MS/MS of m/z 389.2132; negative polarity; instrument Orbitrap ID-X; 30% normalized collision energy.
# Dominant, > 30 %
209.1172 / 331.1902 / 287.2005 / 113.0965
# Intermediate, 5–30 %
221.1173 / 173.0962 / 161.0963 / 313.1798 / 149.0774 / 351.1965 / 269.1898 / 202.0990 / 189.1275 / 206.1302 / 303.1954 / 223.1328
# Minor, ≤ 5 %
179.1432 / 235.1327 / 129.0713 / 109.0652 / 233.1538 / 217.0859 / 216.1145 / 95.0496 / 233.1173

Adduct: [M-H]-
Formula: C20H32F2O5
Class: Fatty Acyls / Eicosanoids
Smiles: CCCCC(F)(F)C(=O)CCC1C(O)CC(=O)C1CCCCCCC(=O)O
Name: Prostan-1-oic acid, 16,16-difluoro-11-hydroxy-9,15-dioxo-, (11alpha)-
